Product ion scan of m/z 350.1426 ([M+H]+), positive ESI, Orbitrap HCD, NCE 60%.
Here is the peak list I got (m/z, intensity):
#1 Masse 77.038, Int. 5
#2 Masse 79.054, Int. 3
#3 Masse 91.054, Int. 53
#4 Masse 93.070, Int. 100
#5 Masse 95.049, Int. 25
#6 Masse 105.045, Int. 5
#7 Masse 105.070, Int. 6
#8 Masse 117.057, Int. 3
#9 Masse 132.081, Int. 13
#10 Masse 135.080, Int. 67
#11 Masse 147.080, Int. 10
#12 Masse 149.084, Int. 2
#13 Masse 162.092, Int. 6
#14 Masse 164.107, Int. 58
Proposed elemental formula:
C18H23NO4S
Functional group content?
amide; methoxy; benzene ring
Can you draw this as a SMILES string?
COc1cccc2c1CCN(C(=O)C1CC13CCS(=O)(=O)CC3)C2
